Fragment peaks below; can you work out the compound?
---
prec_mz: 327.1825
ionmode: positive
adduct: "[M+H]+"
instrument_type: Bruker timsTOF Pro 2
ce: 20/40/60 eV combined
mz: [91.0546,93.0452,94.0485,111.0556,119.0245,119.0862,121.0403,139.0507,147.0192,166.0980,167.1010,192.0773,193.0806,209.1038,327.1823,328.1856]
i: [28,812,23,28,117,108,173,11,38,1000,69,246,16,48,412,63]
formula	C18H22N4O2
smiles	Cc1ccc(C(C)NC(=O)Nc2ccnc(C(=O)N(C)C)c2)cc1
name	N,N-dimethyl-4-({[1-(4-methylphenyl)ethyl]carbamoyl}amino)pyridine-2-carboxamide
